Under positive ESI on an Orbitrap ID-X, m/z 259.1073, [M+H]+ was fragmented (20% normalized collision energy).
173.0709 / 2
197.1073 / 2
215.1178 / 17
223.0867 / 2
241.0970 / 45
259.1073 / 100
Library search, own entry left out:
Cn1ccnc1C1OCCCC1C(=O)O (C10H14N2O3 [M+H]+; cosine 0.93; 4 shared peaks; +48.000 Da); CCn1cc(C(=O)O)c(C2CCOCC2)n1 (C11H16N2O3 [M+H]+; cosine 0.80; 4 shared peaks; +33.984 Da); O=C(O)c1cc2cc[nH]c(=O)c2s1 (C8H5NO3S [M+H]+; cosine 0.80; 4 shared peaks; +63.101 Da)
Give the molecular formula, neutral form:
C14H14N2O3
Fragment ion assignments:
241.0970 C14H13N2O2+, 215.1178 C13H15N2O+
Write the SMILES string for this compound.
O=C(O)C1CCOC1c1nccn1-c1ccccc1
